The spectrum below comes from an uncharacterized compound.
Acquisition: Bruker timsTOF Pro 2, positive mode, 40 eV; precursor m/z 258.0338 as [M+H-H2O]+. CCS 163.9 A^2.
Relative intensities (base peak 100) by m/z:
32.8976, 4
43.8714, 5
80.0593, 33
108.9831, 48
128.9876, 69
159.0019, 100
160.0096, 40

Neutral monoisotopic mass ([M+H-H2O]+): 258.0338 + 17.0033 = 275.0371 Da
Elemental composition C11H11ClFNO4 (+3.7 ppm, RDBE 6), picked from 42 formulas within 10 ppm.
Interpretation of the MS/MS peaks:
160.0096 C7H6ClFO+, loss of C4H4NO2
159.0019 C7H5ClFO+, loss of C4H5NO2
108.9831 C6H2Cl+, loss of C5H8FNO3
Final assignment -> 3-[2-(3-chloro-4-fluorophenoxy)acetamido]propanoic acid, C11H11ClFNO4, O=C(O)CCNC(=O)COc1ccc(F)c(Cl)c1
